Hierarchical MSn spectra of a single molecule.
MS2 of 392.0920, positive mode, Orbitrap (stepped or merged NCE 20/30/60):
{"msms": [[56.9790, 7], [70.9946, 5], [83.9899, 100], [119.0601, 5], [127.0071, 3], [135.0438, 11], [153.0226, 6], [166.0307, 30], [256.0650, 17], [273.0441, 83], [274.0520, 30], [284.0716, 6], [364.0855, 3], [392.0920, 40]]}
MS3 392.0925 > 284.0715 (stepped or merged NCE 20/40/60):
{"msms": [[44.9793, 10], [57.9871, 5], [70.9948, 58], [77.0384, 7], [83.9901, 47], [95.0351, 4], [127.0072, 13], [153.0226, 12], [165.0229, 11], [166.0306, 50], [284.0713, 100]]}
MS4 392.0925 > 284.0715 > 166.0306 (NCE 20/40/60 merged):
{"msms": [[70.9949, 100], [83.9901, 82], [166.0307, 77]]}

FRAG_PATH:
C18H14N7O2S+ -(C6H4O2)-> C12H10N7S+ -(C6H4N3)-> C6H6N4S+
adduct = [M+H]+
formula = C18H13N7O2S
smiles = c1ccc2c(c1)OCC(c1nn3c(Cn4nnc5ccccc54)nnc3s1)O2
